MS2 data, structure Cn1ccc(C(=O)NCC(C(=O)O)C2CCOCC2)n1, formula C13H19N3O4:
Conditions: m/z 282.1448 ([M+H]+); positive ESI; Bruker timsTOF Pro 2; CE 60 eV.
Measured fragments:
HIGH [> 30 %]: 109.0400
MID [5–30 %]: 77.0394 / 95.0496
LOW [≤ 5 %]: 67.0549 / 79.0549 / 91.0547
CCS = 165.0
